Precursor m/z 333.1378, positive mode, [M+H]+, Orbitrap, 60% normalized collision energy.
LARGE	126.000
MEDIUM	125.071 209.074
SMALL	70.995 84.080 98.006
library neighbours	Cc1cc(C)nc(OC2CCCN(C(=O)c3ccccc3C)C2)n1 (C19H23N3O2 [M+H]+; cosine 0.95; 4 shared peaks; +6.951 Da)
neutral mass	332.1307
formula	C16H20N4O2S
smiles	Cc1cc(C)nc(OC2CCCN(C(=O)c3scnc3C)C2)n1
